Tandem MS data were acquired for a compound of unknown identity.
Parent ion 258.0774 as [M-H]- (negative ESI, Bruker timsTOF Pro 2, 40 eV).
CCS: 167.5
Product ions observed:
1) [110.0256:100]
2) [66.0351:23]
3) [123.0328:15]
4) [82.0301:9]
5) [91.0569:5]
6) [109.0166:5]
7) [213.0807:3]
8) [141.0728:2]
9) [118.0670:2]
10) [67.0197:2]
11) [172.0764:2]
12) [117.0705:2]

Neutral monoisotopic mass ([M-H]-): 258.0774 + 1.0073 = 259.0847 Da
23 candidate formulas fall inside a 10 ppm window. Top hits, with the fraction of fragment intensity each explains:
C14H13NO4 +0.8 ppm, 100%
C11H14FNO5 -3.6 ppm, 99%
C8H14N5O3P +4.8 ppm, 100%
C7H10FN7O3 +6.8 ppm, 100%
Tied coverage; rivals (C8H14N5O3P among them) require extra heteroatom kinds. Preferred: C14H13NO4, +0.8 ppm, RDBE 9.
Interpreting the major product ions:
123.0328 C6H5NO2-, loss of C8H7O2
110.0256 C5H4NO2-, loss of C9H8O2
91.0569 C7H7-, loss of C7H5NO4
82.0301 C4H4NO-, loss of C10H8O3
66.0351 C4H4N-, loss of C10H8O4
Likely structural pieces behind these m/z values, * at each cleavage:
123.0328 *CNC(=O)c1ccco1
110.0256 *NC(=O)c1ccco1
91.0569 *Cc1ccc(*)cc1
Spectrum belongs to 4-{2-[(furan-2-yl)formamido]ethyl}benzoic acid (C14H13NO4); structure given as C(Cc1ccc(C(=O)O)cc1)NC(=O)c1ccco1.
